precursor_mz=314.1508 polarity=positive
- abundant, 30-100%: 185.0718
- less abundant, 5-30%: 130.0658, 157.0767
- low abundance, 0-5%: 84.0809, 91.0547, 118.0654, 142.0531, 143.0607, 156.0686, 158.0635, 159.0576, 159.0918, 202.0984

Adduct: [M+H]+
Neutral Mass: 313.1426
Candidate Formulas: C17H19N3O3 (+2.8 ppm), C11H21F2N3O5 (-4.5 ppm), C13H23F3NO2P (+5.3 ppm); 34 CHNOPSFCl formulas within 10 ppm
Formula: C17H19N3O3
Fragments: 185.0718 C11H9N2O+; 157.0767 C10H9N2+
Rdbe: 10
Smiles: O=C(O)C(C)(NC(=O)c1cnn(-c2ccccc2C)c1)C1CC1
Instrument: Bruker timsTOF Pro 2
Collision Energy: 40 eV
Ccs: 179.2
